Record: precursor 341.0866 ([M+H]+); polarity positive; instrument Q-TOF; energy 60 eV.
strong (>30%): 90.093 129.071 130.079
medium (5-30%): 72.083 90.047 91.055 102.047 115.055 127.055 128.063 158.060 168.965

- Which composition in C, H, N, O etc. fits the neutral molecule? C15H21BrN2O2
- Which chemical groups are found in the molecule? alcohol; urea; benzene ring; aryl bromide
- What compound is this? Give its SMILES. CC(CO)N(C)C(=O)NCC1(c2cccc(Br)c2)CC1
